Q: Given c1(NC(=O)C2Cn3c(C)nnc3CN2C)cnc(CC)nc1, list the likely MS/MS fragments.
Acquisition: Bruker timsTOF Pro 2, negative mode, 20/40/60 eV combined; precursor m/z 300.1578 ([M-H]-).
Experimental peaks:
mz 300.158 intensity 100 (C14H18N7O-), mz 95.048 intensity 34, mz 137.083 intensity 33 (C6H9N4-), mz 165.078 intensity 29 (C7H9N4O-), mz 122.072 intensity 17 (C6H8N3-), mz 123.067 intensity 11 (C5H7N4-), mz 96.056 intensity 8 (C4H6N3-), mz 107.036 intensity 7 (C4H3N4-), mz 151.099 intensity 7 (C7H11N4-), mz 176.083 intensity 6 (C9H10N3O-), mz 107.048 intensity 5, mz 205.109 intensity 4 (C10H13N4O-)
